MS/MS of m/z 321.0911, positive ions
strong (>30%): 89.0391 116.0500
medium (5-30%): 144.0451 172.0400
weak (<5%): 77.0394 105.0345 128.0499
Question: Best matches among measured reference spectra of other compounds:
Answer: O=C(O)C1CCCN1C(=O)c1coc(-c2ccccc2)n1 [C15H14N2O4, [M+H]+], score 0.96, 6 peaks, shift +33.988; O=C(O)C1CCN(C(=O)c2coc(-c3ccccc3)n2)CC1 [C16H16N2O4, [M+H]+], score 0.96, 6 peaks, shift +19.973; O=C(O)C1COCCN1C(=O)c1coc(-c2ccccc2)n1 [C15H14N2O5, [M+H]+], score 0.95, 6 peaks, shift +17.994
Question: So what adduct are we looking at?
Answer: [M+H]+
Question: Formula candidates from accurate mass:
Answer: C7H16Cl2F2N8 (-1.5 ppm), C15H16N2O4S (+2.3 ppm), C8H11ClF2N10 (+4.2 ppm), C11H20F3O3PS (+4.8 ppm), C13H15F3N2O2S (+10.0 ppm); 81 CHNOPSFCl formulas within 10 ppm
Question: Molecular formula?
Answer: C15H16N2O4S
Question: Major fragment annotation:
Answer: 172.0400 C10H6NO2+; 144.0451 C9H6NO+; 116.0500 C8H6N+
Question: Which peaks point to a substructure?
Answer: 77.0394 = phenyl
Question: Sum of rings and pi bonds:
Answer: 9
Question: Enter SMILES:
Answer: CS(=O)(=O)C1CCN(C(=O)c2coc(-c3ccccc3)n2)C1
Question: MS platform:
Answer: Bruker timsTOF Pro 2
Question: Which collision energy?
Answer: 60 eV
Question: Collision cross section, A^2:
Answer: 170.2
